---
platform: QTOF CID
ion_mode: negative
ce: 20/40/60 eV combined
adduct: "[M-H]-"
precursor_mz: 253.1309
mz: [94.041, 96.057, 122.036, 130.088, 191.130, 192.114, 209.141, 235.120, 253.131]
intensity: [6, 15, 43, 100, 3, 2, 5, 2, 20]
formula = C11H18N4O3
fragments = 130.088 C6H12NO2-; 122.036 C5H4N3O-; 96.057 C4H6N3-
smiles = CCCCC(NC(=O)Cc1nc(C)n[nH]1)C(=O)O
